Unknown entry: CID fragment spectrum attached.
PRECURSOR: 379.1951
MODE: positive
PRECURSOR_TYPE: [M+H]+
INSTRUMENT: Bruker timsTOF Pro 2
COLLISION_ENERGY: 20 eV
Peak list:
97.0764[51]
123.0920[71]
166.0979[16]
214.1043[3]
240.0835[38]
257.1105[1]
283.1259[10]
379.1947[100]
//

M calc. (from [M+H]+): 379.1951 - 1.0073 = 378.1878 Da
formula_candidates=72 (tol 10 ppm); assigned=C19H24F2N4O2; error=+2.9 ppm; rdbe=9
Explaining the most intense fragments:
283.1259 C14H17F2N2O2+, loss of C5H8N2
240.0835 C12H12F2NO2+, loss of C7H13N3
214.1043 C11H14F2NO+, loss of C8H11N3O
166.0979 C8H12N3O+, loss of C11H13F2NO
123.0920 C7H11N2+, loss of C12H14F2N2O2
97.0764 C5H9N2+, loss of C14H16F2N2O2
Structural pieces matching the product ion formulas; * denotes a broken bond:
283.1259 *C(C)NC(=O)N1CCC(Oc2ccc(F)cc2F)CC1
240.0835 *C(=O)N1CCC(Oc2ccc(F)cc2F)CC1
214.1043 *N1CCC(Oc2ccc(F)cc2F)CC1
166.0979 *C(=O)NC(C)c1cnn(C)c1C
The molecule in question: 4-(2,4-difluorophenoxy)-N-[1-(1,5-dimethyl-1H-pyrazol-4-yl)ethyl]piperidine-1-carboxamide (C19H24F2N4O2), SMILES Cc1c(C(C)NC(=O)N2CCC(Oc3ccc(F)cc3F)CC2)cnn1C.
